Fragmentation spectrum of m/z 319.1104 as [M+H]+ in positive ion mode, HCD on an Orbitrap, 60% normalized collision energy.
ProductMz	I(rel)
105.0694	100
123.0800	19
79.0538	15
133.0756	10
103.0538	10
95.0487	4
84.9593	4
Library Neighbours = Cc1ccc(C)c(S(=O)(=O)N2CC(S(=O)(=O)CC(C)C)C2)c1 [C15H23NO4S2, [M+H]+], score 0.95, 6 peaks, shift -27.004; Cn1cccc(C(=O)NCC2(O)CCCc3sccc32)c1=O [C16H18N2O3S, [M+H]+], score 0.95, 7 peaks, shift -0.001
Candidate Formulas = C19H14F4 (-0.1 ppm), C10H21Cl2FN4O2 (+1.8 ppm), C16H18N2O3S (-2.2 ppm), C9H21ClFN4O3P (+2.3 ppm); 33 CHNOPSFCl formulas within 5 ppm
Formula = C16H18N2O3S
Fragments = 133.0756 C8H9N2+; 105.0694 C8H9+; 103.0538 C8H7+
Rdbe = 9
Smiles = Cc1ccc(C)c(S(=O)(=O)N2CC(Oc3ccncc3)C2)c1
